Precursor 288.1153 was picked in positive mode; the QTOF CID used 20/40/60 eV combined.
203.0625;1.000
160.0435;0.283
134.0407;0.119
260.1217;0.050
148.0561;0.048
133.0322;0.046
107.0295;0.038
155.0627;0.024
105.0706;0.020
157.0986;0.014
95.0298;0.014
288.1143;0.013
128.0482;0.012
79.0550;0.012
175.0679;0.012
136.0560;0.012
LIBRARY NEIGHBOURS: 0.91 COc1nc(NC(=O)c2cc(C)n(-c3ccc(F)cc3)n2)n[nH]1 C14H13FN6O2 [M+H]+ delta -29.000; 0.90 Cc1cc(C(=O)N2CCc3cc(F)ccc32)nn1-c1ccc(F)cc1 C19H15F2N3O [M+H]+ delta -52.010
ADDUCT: [M+H-NH3]+
NEUTRAL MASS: 304.1336
CANDIDATE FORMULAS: C14H24O5S (+0.4 ppm), C15H17FN4O2 (+3.3 ppm), C15H26ClO2P (-4.3 ppm), C12H23F3O3S (+8.5 ppm), C18H24S2 (+8.6 ppm); 36 CHNOPSFCl formulas within 10 ppm
FORMULA: C15H17FN4O2
NEUTRAL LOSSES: CO (carbon monoxide) to 260.1217
SMILES: CCN(CC(N)=O)C(=O)c1cc(C)n(-c2ccc(F)cc2)n1
NAME: 2-{N-ethyl-1-[1-(4-fluorophenyl)-5-methyl-1H-pyrazol-3-yl]formamido}acetamide
